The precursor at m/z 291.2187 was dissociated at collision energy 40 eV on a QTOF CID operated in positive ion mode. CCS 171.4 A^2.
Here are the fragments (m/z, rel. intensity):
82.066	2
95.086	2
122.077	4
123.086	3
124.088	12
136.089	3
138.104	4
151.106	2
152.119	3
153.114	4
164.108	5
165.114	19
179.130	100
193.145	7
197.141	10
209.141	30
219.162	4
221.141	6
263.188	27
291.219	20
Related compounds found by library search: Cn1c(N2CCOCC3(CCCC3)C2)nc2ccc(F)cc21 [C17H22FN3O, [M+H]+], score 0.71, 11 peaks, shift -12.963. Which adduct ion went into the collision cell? [M+H]+. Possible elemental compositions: C16H26N4O (+2.6 ppm), C15H31ClN2O (-3.7 ppm), C13H30N4OS (-9.0 ppm); 8 CHNOPSFCl formulas within 10 ppm. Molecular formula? C16H26N4O. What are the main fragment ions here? 263.188 C14H23N4O+; 209.141 C10H17N4O+; 179.130 C9H15N4+. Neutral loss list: C2H4 (ethylene) to 263.188. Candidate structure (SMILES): CCc1nnc(N2CCOCC(C3CCC3)C2)nc1CC.
